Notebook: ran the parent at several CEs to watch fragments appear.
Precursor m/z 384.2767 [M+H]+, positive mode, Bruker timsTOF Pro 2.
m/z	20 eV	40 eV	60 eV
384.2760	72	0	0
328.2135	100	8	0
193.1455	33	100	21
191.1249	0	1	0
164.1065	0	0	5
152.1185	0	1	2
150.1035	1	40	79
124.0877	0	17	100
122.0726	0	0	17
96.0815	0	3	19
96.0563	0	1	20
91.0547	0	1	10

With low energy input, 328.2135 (C18H26N5O+) is the prominent product ion; with high energy input, 124.0877 (C6H10N3+) is.
Fragments: 328.2135 C18H26N5O+; 193.1455 C10H17N4+; 150.1035 C8H12N3+; 124.0877 C6H10N3+; 122.0726 C6H8N3+; 96.0815 C6H10N+; 96.0563 C4H6N3+; 91.0547 C7H7+
Formula: C22H33N5O
Smiles: CCn1cnnc1C1CCCN(CC(=O)N(Cc2ccccc2)C(C)(C)C)C1
